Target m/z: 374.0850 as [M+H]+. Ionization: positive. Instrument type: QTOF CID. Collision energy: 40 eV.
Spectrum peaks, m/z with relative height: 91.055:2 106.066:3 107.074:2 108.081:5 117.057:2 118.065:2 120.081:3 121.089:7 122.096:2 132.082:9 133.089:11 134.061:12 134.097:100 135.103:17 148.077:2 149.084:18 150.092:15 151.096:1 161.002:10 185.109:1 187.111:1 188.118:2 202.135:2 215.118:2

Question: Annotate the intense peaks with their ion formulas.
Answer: 161.002 C4H5N2O3S+; 134.097 C9H12N+; 133.089 C9H11N+; 132.082 C9H10N+
Question: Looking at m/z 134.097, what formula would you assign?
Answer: C9H12N+
Question: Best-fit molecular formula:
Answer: C14H19N3O5S2
Question: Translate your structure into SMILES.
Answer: Cc1conc1NS(=O)(=O)c1c(C)cc(C)c(NS(C)(=O)=O)c1C
Question: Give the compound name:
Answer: 3-methanesulfonamido-2,4,6-trimethyl-N-(4-methyl-1,2-oxazol-3-yl)benzene-1-sulfonamide
